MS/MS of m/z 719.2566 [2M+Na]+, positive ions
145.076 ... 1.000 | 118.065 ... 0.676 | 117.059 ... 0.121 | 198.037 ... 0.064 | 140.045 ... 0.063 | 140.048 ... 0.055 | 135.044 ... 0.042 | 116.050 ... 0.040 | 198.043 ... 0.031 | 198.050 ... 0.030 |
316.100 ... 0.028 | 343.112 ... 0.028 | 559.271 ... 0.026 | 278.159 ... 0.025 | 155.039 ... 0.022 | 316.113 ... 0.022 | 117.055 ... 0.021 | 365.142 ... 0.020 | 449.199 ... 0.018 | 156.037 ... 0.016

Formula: C18H16N6O2
Fragments: 145.076 C9H9N2+
Smiles: COc1ccc(-c2nc(Cn3nnc(-c4ccc(C)cc4)n3)no2)cc1
Instrument: Bruker timsTOF Pro 2
Collision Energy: 60 eV
Ccs: 263.6
